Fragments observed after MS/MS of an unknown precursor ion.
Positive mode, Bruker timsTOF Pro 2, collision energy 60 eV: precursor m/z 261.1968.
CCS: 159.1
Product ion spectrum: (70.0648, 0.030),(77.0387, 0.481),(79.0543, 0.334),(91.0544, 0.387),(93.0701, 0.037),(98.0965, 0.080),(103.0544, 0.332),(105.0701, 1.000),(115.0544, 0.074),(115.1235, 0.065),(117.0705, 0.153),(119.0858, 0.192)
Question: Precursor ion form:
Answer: [M+H]+
Question: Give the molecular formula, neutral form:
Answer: C16H24N2O
Question: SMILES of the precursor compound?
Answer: Cc1ccccc1CCC(=O)N1CC(C)NC(C)C1
Question: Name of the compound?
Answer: 1-(3,5-dimethylpiperazin-1-yl)-3-(2-methylphenyl)propan-1-one
